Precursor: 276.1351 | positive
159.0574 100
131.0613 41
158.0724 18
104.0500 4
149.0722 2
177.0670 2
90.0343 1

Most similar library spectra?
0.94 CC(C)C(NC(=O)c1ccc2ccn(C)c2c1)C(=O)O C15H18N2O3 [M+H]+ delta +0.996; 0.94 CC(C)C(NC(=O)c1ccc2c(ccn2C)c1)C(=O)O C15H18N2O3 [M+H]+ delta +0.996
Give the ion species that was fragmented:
[M+H]+
Formula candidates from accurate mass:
C14H17N3O3 (+3.0 ppm), C12H19F2N3S (+3.8 ppm), C12H14FN7 (-6.0 ppm); 17 CHNOPSFCl formulas within 10 ppm
Proposed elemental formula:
C14H17N3O3
To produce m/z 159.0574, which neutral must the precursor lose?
C5H11NO2
How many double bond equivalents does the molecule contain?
8
Which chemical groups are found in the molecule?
amide, alcohol, benzene ring, imidazole
Compound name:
N-[(1R,3R,4S)-3,4-dihydroxycyclopentyl]-2-methyl-1H-1,3-benzodiazole-4-carboxamide
SMILES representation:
Cc1nc2c(C(=O)NC3CC(O)C(O)C3)cccc2[nH]1
Which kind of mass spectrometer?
Bruker timsTOF Pro 2
CE:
40 eV
Collision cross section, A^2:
171.5
